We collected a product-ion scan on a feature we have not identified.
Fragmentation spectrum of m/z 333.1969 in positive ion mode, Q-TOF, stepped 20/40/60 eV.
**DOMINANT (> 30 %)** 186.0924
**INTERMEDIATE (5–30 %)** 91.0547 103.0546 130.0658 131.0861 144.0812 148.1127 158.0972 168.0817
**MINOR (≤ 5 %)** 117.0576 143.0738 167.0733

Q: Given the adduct [M+H]+, what is the neutral mass? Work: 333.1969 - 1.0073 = 332.1896 Da.
Only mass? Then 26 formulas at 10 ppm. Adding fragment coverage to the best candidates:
C9H23F3N8O2 +0.1 ppm, 73%
C19H25FN2O2 -1.2 ppm, 100%
C22H24N2O +2.3 ppm, 100%
C9H26F2N8OS -6.7 ppm, 73%
C19H28N2OS -7.9 ppm, 100%
Tied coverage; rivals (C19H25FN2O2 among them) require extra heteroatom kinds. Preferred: C22H24N2O, +2.3 ppm, RDBE 12.
What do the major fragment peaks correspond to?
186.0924 C12H12NO+, loss of C10H13N
168.0817 C12H10N+, loss of C10H15NO
148.1127 C10H14N+, loss of C12H11NO
144.0812 C10H10N+, loss of C12H15NO
131.0861 C10H11+, loss of C12H14N2O
130.0658 C9H8N+, loss of C13H17NO; indolylmethyl (quinolinium)
91.0547 C7H7+, loss of C15H18N2O
Putative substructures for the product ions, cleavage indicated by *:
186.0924 *C(=O)CCCc1c[nH]c2ccccc12
148.1127 *NCC1(c2ccccc2)CC1
144.0812 *CCc1c[nH]c2ccccc12
131.0861 *CC1(c2ccccc2)CC1
Pretty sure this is [nH]1cc(CCCC(=O)NCC2(c3ccccc3)CC2)c2ccccc12 - formula checks out as C22H24N2O.
